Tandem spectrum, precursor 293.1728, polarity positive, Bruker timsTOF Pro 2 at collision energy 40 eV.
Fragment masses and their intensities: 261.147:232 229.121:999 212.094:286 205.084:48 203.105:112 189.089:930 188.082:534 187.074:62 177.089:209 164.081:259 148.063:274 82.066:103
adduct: [M+H]+
formula: C13H20N6O2
name: 6-[(2S,4S)-4-methoxy-2-(methoxymethyl)pyrrolidin-1-yl]-1-methyl-1H-pyrazolo[3,4-d]pyrimidin-4-amine
smiles: COCC1CC(OC)CN1c1nc(N)c2cnn(C)c2n1
